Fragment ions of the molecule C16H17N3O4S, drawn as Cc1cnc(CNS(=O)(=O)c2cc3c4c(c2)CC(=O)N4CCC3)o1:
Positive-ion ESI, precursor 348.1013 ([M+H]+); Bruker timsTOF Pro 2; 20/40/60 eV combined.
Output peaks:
96.045 (110), 105.071 (44), 115.055 (40), 117.058 (40), 117.070 (25), 132.082 (72), 143.073 (55), 144.082 (173), 172.077 (999), 188.071 (655), 236.038 (749), 348.101 (277)
Ion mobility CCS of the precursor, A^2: 185.4
